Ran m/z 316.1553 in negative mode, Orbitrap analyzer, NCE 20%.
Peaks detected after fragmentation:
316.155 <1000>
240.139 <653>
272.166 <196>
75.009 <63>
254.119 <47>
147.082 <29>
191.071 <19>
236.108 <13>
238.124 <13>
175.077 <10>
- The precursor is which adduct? [M-H]-
- Formula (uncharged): C18H23NO4
- Enter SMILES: COCC1(C(=O)O)CCN(C(=O)c2ccc3c(c2)CCCC3)C1
